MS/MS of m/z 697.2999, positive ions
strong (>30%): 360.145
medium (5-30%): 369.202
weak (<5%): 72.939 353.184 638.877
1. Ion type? [2M+Na]+
2. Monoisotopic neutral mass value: 337.1557
3. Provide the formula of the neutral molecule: C17H24ClN3O2
4. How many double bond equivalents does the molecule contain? 7
5. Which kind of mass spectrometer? Bruker timsTOF Pro 2
6. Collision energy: 40 eV
7. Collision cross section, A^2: 271.1
